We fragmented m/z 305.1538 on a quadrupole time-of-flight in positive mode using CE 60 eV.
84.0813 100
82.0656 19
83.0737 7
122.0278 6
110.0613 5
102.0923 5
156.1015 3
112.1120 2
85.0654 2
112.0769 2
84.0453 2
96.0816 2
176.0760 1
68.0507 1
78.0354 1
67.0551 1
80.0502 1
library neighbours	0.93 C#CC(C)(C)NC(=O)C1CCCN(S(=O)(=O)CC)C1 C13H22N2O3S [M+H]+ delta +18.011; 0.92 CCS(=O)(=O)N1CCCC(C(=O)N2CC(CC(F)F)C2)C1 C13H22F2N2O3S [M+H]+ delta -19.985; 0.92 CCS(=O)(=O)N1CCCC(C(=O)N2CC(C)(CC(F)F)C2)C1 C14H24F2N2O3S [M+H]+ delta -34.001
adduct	[M+H]+
candidate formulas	C14H20N6S (-1.6 ppm), C8H19F3N6O3 (-1.8 ppm), C13H24N2O4S (+2.8 ppm), C19H19F3 (+8.7 ppm); 29 CHNOPSFCl formulas within 10 ppm
formula	C13H24N2O4S
diagnostic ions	84.0813 = tetrahydropyridinium (piperidine type)
groups	amide, alcohol, sulfonamide, piperidine
smiles	CCS(=O)(=O)N1CCCC(C(=O)N2CC(C(C)O)C2)C1
